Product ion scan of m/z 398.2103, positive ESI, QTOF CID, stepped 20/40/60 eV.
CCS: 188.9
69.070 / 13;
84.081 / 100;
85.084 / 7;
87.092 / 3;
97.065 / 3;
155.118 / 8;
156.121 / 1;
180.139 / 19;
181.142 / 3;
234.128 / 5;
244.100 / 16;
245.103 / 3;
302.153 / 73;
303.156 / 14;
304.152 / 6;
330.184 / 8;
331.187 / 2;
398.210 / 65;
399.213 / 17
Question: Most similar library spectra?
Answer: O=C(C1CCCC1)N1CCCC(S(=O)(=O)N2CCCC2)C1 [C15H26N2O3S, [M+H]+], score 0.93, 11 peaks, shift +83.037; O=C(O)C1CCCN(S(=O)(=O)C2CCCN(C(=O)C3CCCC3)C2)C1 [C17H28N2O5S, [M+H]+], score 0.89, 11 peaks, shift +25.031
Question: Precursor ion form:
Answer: [M+H]+
Question: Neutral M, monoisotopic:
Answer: 397.2035
Question: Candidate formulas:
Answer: C14H32ClN7O2S (+0.9 ppm), C19H31N3O4S (-1.3 ppm), C13H32N7O3PS (+1.3 ppm); 67 CHNOPSFCl formulas within 10 ppm
Question: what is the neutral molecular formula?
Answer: C19H31N3O4S
Question: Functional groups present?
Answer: amide; sulfonamide; piperidine; piperazine
Question: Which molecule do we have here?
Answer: 1-[(1-cyclopentanecarbonylpiperidin-3-yl)sulfonyl]-4-cyclopropanecarbonylpiperazine
Question: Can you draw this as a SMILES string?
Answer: O=C(C1CC1)N1CCN(S(=O)(=O)C2CCCN(C(=O)C3CCCC3)C2)CC1
